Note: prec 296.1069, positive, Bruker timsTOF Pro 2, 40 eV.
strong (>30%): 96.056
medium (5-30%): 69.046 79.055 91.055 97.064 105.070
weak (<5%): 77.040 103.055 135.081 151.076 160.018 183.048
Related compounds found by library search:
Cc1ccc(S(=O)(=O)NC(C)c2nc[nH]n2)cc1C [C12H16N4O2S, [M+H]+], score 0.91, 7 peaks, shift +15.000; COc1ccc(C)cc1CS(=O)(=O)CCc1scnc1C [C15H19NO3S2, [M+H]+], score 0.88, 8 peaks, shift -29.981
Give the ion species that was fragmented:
[M+H]+
Neutral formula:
C13H17N3O3S
Major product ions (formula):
105.070 C8H9+; 103.055 C8H7+; 96.056 C4H6N3+; 91.055 C7H7+; 77.040 C6H5+; 69.046 C3H5N2+
Structure, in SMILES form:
COc1c(C)cc(S(=O)(=O)Nc2ccnn2C)cc1C
